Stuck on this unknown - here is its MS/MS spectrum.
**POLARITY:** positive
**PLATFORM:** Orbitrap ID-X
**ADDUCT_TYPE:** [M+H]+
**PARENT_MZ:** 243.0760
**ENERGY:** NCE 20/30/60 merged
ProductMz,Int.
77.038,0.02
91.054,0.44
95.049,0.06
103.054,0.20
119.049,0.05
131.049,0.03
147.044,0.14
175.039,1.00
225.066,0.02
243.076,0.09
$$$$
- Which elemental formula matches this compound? C13H10N2O3
- Structural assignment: O=C(O)c1oc2ccccc2c1Cn1cccn1
